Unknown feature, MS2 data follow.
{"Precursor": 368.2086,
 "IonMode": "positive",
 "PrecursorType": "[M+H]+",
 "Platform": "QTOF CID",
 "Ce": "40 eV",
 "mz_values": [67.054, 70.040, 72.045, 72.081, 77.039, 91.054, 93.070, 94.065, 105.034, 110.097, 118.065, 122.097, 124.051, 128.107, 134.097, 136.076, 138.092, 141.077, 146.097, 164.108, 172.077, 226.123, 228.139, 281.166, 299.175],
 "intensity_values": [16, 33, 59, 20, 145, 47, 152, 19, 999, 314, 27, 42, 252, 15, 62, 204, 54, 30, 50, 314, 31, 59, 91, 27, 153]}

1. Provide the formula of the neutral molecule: C20H25N5O2
2. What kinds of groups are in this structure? amide, benzene ring, piperidine, pyrrolidine
3. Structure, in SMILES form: CN(C(=O)c1ccccc1)C1CC2CCC(C1)N2C(=O)CCn1cncn1
